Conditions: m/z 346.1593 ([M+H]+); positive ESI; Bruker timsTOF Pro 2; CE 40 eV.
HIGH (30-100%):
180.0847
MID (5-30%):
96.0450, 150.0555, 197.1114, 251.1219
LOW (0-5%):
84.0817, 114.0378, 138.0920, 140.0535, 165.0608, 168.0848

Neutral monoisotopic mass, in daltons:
345.1511
Calculated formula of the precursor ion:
C18H24N3O2S+
MS2 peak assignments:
251.1219 C13H19N2OS+, 197.1114 C10H17N2S+, 180.0847 C10H14NS+, 168.0848 C9H14NS+, 165.0608 C9H11NS+, 150.0555 C8H8NO2+, 96.0450 C5H6NO+, 84.0817 C5H10N+
Formula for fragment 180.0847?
C10H14NS+
Single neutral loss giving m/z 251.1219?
C5H5NO
Which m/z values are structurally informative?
84.0817 = tetrahydropyridinium (piperidine type)
Elemental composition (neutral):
C18H23N3O2S
Unsaturation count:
9
What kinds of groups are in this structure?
amide, pyridine, piperidine, thiazole
Structure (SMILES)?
N1(C(=O)CCn2ccccc2=O)CCCC(c2nc(CC)cs2)C1
